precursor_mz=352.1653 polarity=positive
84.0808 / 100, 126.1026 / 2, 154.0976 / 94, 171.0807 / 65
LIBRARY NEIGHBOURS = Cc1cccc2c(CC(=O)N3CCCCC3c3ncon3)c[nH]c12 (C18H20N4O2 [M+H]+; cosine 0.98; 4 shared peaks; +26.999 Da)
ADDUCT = [M+H]+
NEUTRAL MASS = 351.1583
FORMULA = C20H21N3O3
SMILES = COc1ccc2cccc(CC(=O)N3CCCCC3c3ncon3)c2c1
INSTRUMENT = Orbitrap ID-X
COLLISION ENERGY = NCE 30
